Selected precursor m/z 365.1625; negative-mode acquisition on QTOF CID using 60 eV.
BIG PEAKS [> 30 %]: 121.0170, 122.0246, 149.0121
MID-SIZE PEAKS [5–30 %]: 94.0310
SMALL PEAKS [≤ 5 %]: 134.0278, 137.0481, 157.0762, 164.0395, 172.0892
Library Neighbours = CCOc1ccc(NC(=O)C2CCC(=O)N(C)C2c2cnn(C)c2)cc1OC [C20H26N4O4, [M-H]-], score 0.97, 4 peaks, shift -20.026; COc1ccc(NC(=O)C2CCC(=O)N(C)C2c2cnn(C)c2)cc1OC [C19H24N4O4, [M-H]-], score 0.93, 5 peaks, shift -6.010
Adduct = [M-H]-
Neutral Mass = 366.1692
Formula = C20H22N4O3
Precursor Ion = C20H21N4O3-
Groups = amide, methoxy, aniline nitrogen, benzene ring, pyrazole
Smiles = COc1ccc(NC(=O)CNc2cc(-n3cccn3)ccc2C)cc1OC
